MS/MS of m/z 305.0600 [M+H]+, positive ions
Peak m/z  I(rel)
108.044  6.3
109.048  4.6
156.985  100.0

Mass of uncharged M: 304.0527. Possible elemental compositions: C14H10ClFN4O (0.0 ppm), C11H19ClF2OS2 (-2.2 ppm), C9H10ClF5N4 (+4.3 ppm); 33 CHNOPSFCl formulas within 5 ppm. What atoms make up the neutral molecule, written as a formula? C14H10ClFN4O. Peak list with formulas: 156.985 C7H3ClFO+. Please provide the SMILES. Cc1ccn2c(NC(=O)c3cc(F)ccc3Cl)nnc2c1. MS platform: Orbitrap ID-X. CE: NCE 45.
